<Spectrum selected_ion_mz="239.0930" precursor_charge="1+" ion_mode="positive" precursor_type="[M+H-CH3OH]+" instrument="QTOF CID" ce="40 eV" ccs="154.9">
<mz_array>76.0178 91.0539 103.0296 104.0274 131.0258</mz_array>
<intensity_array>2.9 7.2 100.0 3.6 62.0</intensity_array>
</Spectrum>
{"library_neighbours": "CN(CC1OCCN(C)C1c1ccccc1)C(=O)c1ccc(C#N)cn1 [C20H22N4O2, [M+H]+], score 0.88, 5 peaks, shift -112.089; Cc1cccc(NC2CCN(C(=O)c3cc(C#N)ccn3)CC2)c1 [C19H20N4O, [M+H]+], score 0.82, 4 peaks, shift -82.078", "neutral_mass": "270.1117", "formula": "C14H14N4O2", "fragments": "131.0258 C7H3N2O+; 103.0296 C6H3N2+", "rdbe": "10", "groups": "methoxy; nitrile; pyridine", "smiles": "c1(-c2ccc(C#N)nc2)nc(C(C)(OC)C2CC2)no1"}
